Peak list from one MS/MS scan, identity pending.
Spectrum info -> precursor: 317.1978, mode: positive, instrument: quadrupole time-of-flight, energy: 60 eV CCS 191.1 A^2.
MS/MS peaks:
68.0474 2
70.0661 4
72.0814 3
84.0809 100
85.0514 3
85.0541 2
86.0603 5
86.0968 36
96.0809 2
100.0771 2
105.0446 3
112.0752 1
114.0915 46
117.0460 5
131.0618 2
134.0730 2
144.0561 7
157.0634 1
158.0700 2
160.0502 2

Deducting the [M+H]+ adduct from the precursor gives 317.1978 - 1.0073 = 316.1905 Da.
For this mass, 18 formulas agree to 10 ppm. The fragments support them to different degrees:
C14H25FN4O3 -1.7 ppm, 92%
C17H24N4O2 +1.9 ppm, 99%
C15H29N2O3P -3.3 ppm, 97%
C16H29ClN2O2 -3.9 ppm, 96%
C10H21FN10O +6.8 ppm, 94%
Fragment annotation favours C17H24N4O2, with a +1.9 ppm error and RDBE of 8.
Explaining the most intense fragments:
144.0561 C8H6N3+, loss of C9H19NO2
114.0915 C6H12NO+, loss of C11H13N3O
86.0968 C5H12N+, loss of C12H13N3O2
86.0603 C4H8NO+, loss of C13H17N3O
84.0809 C5H10N+, loss of C12H15N3O2
Observed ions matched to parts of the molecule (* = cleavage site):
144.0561 *CNc1ccc(C#N)cc1N*
114.0915 *C1CN(CC)CCO1
86.0968 *CCN(C*)CC
84.0809 *CCN(C*)CC
The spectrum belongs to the C17H24N4O2 compound CCCNc1ccc(C#N)cc1NC(=O)C1CN(CC)CCO1.
